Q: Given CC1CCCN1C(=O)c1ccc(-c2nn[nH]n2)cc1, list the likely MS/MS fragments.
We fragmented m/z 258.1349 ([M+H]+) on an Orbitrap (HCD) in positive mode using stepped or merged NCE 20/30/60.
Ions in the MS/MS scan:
230.1289:100 145.0396:97 90.0335:49[C6H4N+] 130.0285:23[C8H4NO+] 117.0444:15 86.0963:11[C5H12N+] 258.1349:10[C13H16N5O+] 215.1181:9 69.0697:6[C5H9+] 135.0550:5 41.0385:4[C3H5+] 81.0332:4[C5H5O+] 108.0441:3 63.0227:3 89.0384:3[C7H5+] 117.0335:2[C8H5O+]
